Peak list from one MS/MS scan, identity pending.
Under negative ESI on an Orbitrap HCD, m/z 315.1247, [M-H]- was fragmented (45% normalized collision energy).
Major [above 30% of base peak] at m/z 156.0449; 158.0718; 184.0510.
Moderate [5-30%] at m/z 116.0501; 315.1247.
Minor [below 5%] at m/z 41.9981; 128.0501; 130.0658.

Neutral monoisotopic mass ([M-H]-): 315.1247 + 1.0073 = 316.1320 Da
5 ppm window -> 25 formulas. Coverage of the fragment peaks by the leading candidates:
C9H14F2N10O -0.1 ppm, 100%
C11H20N6O3S +0.7 ppm, 39%
C19H16N4O -1.4 ppm, 100%
C11H18ClFN8 -2.3 ppm, 99%
C16H17FN4O2 -5.0 ppm, 100%
Parsimony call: C19H16N4O (-1.4 ppm, RDBE 14) beats C9H14F2N10O, which covers the fragments equally but needs more heteroatom kinds.
Interpretation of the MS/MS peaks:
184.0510 C10H6N3O-, loss of C9H9N
158.0718 C9H8N3-, loss of C10H7NO
156.0449 C10H6NO-, loss of C9H9N3
130.0658 C9H8N-, loss of C10H7N3O
116.0501 C8H6N-, loss of C11H9N3O
This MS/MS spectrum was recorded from O=C(Cn1ccc2ccccc21)Nc1ccc(-c2ccn[nH]2)cc1, which has the formula C19H16N4O.
